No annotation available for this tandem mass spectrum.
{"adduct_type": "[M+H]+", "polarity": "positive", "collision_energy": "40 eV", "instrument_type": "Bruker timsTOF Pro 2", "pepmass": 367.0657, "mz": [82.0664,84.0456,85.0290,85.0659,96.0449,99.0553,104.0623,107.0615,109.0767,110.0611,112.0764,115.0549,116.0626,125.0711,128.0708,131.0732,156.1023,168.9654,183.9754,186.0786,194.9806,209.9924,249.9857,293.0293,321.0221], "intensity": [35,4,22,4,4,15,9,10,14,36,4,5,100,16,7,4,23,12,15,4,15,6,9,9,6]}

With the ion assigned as [M+H]+, the free molecule has mass 367.0657 - 1.0073 = 366.0584.
The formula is C16H19BrN2O3 (+1.4 ppm, RDBE 8).
Main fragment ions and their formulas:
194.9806 C9H8Br+, loss of C7H12N2O3
183.9754 C7H7BrN+, loss of C9H13NO3
156.1023 C8H14NO2+, loss of C8H6BrNO
125.0711 C6H9N2O+, loss of C10H11BrO2
110.0611 C6H8NO+, loss of C10H12BrNO2
85.0290 C4H5O2+, loss of C12H15BrN2O
82.0664 C5H8N+, loss of C11H12BrNO3
Structural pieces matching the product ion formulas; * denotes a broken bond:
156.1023 *CCN(*)C(=O)C1CC1OCC
85.0290 *OC1CC1C(*)=O
Pretty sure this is CCOC1CC1C(=O)N1CCNC(=O)C1c1ccc(Br)cc1 - formula checks out as C16H19BrN2O3.
